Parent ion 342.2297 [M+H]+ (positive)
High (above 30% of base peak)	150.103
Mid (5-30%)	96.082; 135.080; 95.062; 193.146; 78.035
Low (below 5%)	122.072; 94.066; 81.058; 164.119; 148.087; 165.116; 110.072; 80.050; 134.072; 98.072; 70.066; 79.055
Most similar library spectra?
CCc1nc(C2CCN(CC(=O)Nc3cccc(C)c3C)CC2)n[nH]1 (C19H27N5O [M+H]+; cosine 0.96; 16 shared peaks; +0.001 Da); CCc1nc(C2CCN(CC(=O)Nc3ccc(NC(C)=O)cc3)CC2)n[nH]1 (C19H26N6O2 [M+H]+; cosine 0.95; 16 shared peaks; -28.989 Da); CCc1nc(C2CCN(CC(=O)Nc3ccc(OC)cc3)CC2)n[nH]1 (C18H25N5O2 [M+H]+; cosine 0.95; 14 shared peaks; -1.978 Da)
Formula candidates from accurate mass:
C19H27N5O (+2.5 ppm), C11H31N7O3S (+4.4 ppm), C16H31N5OS (-7.4 ppm); 17 CHNOPSFCl formulas within 10 ppm
Neutral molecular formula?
C19H27N5O
Propose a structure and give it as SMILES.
CCc1nc(C2CCN(CC(=O)Nc3ccc(C)cc3C)CC2)n[nH]1
MS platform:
Bruker timsTOF Pro 2
Energy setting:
60 eV
Collision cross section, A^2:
189.5
